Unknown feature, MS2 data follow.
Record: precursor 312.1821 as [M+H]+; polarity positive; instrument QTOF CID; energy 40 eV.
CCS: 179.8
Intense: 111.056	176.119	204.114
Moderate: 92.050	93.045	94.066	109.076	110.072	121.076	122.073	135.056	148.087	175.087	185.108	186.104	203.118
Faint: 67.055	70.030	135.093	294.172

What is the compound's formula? C17H21N5O
Proposed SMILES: Cc1cccc(NC(=O)C2CCCN(c3ccnc(C)n3)C2)n1
